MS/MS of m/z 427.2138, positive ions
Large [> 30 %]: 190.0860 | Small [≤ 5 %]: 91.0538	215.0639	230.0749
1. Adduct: [M+H]+
2. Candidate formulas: C23H27FN4O3 (-0.5 ppm), C25H31ClN2O2 (-2.1 ppm), C10H26F4N10O4 (-2.2 ppm), C20H28F2N4O4 (-3.1 ppm), C16H24F2N10O2 (+3.2 ppm); 56 CHNOPSFCl formulas within 5 ppm
3. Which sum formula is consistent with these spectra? C23H27FN4O3
4. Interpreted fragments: 190.0860 C11H12NO2+
5. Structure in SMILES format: O=C(c1ccc(N2CCOCC2)cc1)N1CC2CCCC2(COc2ncc(F)cn2)C1
6. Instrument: Orbitrap ID-X
7. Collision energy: 60% (normalized)
